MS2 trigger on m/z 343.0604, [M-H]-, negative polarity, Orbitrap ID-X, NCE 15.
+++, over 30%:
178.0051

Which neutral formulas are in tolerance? C16H13ClN4O3 (+0.2 ppm), C12H22FO4PS2 (-1.3 ppm), C22H13FOS (+1.6 ppm), C25H12S (+5.0 ppm); 56 CHNOPSFCl formulas within 5 ppm. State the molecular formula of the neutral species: C16H13ClN4O3. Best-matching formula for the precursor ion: C16H12ClN4O3-. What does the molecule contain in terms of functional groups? amide; benzene ring; aryl chloride. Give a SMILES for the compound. Cn1nc(C(=O)NCc2cc(-c3ccc(Cl)cc3)on2)ccc1=O.
